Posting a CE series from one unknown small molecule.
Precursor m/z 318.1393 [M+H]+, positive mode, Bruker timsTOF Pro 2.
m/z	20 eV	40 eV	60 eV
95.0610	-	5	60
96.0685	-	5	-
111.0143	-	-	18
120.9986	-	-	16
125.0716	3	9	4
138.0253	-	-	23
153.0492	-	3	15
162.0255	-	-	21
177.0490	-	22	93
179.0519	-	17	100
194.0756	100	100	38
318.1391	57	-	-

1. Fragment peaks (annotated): 194.0756 C9H12N3S+, 177.0490 C9H9N2S+, 162.0255 C8H6N2S+, 95.0610 C5H7N2+
2. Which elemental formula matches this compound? C15H19N5OS
3. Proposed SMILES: CCc1cc2c(NC(CO)c3ccnn3C)nc(C)nc2s1
